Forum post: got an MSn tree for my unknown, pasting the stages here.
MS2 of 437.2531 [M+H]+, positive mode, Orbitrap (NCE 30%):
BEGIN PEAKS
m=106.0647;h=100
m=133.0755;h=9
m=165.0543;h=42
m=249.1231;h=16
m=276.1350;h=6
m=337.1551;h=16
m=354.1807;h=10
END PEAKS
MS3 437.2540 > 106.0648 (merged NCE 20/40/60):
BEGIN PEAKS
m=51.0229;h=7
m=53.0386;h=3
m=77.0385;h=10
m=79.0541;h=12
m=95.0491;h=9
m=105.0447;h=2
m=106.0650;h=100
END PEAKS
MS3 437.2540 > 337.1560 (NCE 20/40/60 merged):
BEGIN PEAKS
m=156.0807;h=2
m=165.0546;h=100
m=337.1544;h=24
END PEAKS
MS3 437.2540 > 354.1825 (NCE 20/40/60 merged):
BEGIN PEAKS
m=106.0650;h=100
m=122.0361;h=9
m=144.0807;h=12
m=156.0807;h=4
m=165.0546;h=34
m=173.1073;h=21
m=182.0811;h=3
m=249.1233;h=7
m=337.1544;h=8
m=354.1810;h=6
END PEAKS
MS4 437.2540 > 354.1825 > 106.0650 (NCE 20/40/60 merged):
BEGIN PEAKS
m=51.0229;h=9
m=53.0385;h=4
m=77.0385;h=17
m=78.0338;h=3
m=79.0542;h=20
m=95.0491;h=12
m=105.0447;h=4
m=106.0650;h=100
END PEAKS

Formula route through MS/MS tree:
C25H33N4O3+ -(C18H25N3O3)-> C7H8N+
C25H33N4O3+ -(C5H12N2)-> C20H21N2O3+
- Empirical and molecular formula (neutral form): C25H32N4O3
- Resolved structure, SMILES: c12ccccc1N=C(NC(C)(C)C)C1(CCN(C(=O)c3cccc(OC)c3OC)C1)NC2
